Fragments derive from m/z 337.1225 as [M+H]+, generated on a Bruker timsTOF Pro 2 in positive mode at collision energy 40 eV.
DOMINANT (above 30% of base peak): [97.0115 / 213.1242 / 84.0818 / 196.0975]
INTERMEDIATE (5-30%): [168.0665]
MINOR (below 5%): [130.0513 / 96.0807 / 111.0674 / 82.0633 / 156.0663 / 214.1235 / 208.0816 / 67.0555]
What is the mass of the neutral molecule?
336.1144
Molecular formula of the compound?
C16H20N2O4S
Fragment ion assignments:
213.1242 C10H17N2O3+, 97.0115 C5H5S+, 84.0818 C5H10N+
Identify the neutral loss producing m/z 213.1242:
C6H4OS
Substructure-indicative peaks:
84.0818 = tetrahydropyridinium (piperidine type)
Resolved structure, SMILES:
c1cc(CC(=O)N2CCC(N3CC(C(=O)O)CC3=O)CC2)cs1
